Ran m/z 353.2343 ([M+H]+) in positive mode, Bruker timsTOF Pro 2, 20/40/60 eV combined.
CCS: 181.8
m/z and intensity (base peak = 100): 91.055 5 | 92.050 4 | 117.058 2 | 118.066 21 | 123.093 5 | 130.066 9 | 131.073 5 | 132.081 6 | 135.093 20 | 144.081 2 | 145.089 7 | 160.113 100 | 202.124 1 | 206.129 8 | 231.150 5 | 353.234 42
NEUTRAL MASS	352.2263
FRAGMENTS	206.129 C11H16N3O+; 160.113 C11H14N+; 135.093 C8H11N2+; 130.066 C9H8N+; 118.066 C8H8N+
FORMULA	C21H28N4O
RDBE	10
SMILES	CC1CCc2ccccc2N1CCC(=O)NCc1cccnc1N(C)C
